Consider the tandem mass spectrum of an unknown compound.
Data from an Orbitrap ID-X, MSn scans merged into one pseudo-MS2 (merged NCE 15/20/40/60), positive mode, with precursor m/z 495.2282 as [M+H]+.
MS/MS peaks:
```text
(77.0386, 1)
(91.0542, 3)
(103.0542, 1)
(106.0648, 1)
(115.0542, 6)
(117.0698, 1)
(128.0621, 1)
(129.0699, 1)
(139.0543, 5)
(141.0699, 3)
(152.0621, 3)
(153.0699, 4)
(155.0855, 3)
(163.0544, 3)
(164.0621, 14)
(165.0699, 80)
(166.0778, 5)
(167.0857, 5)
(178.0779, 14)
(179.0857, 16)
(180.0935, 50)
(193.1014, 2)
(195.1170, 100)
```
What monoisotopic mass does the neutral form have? 494.2206
Fragmentation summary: 195.1170 C15H15+; 180.0935 C14H12+; 179.0857 C14H11+
What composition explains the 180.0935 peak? C14H12+
How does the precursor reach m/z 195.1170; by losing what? C16H16N2O4
Elemental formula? C31H30N2O4
Number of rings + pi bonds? 18
Give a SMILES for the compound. Cc1ccc(C(NC(=O)Cc2ccc3oc(C(O)c4c(C)noc4C)cc3c2)c2ccccc2)c(C)c1
